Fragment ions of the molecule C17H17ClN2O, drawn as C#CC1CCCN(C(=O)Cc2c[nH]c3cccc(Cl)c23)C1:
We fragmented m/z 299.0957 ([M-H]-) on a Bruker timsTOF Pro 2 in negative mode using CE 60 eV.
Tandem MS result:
169.0400:100[C10H5N2O-] 106.0661:53[C7H8N-] 104.0496:45[C7H6N-] 183.0972:14 131.0347:11 163.0185:10 205.0783:8
CCS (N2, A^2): 165.7
